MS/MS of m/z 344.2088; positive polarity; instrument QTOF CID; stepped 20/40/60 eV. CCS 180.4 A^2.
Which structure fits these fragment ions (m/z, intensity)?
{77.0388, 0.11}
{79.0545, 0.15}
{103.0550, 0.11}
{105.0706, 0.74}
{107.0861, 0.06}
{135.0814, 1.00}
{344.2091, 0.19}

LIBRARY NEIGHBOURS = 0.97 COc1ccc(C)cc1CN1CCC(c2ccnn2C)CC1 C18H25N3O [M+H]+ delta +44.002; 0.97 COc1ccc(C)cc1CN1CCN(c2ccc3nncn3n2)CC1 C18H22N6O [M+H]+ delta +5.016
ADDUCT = [M+H]+
NEUTRAL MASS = 343.2008
CANDIDATE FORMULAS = C10H27ClFN9O (+1.2 ppm), C18H25N5O2 (+2.0 ppm), C15H31F2NO3S (+6.6 ppm); 29 CHNOPSFCl formulas within 10 ppm
FORMULA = C18H25N5O2
SMILES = C1CN(C(=O)CCn2cncn2)CCN1Cc1cc(C)ccc1OC
